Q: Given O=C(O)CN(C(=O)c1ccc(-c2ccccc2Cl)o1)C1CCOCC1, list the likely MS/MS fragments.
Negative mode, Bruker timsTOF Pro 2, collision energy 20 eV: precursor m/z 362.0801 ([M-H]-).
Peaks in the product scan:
big peaks (over 30%)	318.0900 [C17H17ClNO3-], 362.0794 [C18H17ClNO5-], 177.0113 [C10H6ClO-]
small peaks (up to 5%)	191.0270, 128.0714 [C6H10NO2-]
CCS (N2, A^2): 196.6
